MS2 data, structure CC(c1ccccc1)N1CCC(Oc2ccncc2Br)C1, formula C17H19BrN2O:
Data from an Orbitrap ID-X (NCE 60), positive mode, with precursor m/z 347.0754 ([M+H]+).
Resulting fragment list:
- WEAK (below 5%): 95.0488, 103.0539
- MEDIUM (5-30%): 70.0648, 79.0539, 173.9549
- STRONG (above 30% of base peak): 105.0695
